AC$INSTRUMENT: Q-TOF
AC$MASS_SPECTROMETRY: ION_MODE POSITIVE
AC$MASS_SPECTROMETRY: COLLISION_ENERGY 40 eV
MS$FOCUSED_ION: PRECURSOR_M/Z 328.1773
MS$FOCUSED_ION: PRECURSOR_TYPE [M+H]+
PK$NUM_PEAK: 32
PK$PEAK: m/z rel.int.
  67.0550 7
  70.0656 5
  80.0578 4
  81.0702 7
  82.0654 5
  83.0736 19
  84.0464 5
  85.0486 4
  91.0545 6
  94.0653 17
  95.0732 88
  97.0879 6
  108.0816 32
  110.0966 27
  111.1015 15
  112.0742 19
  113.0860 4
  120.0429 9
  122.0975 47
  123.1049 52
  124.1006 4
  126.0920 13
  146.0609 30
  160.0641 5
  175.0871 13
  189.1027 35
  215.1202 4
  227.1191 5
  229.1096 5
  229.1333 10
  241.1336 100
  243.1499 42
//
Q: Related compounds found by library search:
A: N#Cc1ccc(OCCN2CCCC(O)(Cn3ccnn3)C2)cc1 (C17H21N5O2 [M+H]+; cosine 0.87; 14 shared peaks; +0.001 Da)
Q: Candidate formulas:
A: C11H27Cl2N7 (-1.5 ppm), C17H21N5O2 (+1.5 ppm), C13H29NO6S (-4.7 ppm), C11H23F2N5O4 (-5.5 ppm), C13H27ClFN3O3 (-7.6 ppm); 30 CHNOPSFCl formulas within 10 ppm
Q: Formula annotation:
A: C17H21N5O2
Q: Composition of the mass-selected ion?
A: C17H22N5O2+
Q: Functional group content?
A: alcohol; tertiary amine; nitrile; benzene ring; piperidine
Q: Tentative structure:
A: N#Cc1ccccc1OCCN1CCCC(O)(Cn2ccnn2)C1
